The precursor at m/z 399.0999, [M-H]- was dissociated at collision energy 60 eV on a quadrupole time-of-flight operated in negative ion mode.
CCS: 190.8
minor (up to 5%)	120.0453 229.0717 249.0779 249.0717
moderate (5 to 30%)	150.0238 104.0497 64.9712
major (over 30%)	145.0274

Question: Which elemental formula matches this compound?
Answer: C18H19F3N2O3S
Question: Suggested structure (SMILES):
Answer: N(Cc1ccc(C(F)(F)F)cc1)c1cccc(S(=O)(=O)N2CCOCC2)c1
